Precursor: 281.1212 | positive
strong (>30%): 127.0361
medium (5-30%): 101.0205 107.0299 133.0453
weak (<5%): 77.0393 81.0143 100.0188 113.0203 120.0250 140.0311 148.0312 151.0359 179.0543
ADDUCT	[M+H]+
NEUTRAL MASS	280.1136
CANDIDATE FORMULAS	C13H14F2N4O (+1.3 ppm), C10H15F3N4O2 (-2.8 ppm), C13H22F2S2 (+2.9 ppm); 21 CHNOPSFCl formulas within 10 ppm
FORMULA	C13H14F2N4O
FRAGMENTS	127.0361 C7H5F2+; 113.0203 C6H3F2+
SMILES	CC(=O)N(C)Cc1cn(Cc2ccc(F)cc2F)nn1
INSTRUMENT	Bruker timsTOF Pro 2
COLLISION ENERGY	60 eV
CCS	162.0
